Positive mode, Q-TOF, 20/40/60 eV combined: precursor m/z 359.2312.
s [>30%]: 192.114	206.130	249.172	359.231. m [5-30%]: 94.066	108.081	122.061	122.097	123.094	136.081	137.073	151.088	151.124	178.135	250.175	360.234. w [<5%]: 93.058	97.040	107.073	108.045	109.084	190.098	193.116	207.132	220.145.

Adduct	[M+H]+
Formula	C17H26N8O
Smiles	CCc1noc(C23CCN(C)CC2CN(Cc2nnnn2C2CC2)C3)n1
